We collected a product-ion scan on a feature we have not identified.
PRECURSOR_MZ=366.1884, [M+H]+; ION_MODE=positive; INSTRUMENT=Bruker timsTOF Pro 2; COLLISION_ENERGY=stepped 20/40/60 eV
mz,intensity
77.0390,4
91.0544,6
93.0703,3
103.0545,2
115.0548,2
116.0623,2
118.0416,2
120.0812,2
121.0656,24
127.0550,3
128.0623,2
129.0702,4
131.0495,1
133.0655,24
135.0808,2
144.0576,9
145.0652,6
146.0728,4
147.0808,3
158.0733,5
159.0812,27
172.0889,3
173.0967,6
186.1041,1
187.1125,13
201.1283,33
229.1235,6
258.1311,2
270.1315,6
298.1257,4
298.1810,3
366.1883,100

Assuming [M+H]+, what neutral mass results? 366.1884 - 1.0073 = 365.1811 Da.
Taking C20H25F2NO3 from the 43 candidates at 10 ppm (+2.4 ppm error, RDBE 8).
So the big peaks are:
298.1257 C15H18F2NO3+, loss of C5H8
270.1315 C14H18F2NO2+, loss of C6H8O
146.0728 C10H10O+, loss of C10H16F2NO2
145.0652 C10H9O+, loss of C10H17F2NO2
129.0702 C10H9+, loss of C10H17F2NO3
91.0544 C7H7+, loss of C13H19F2NO3
77.0390 C6H5+, loss of C14H21F2NO3; phenyl
Correct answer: COc1ccc(C2(C(=O)N3CCC(OC(F)F)C3)CC3(CCC3)C2)cc1 with formula C20H25F2NO3
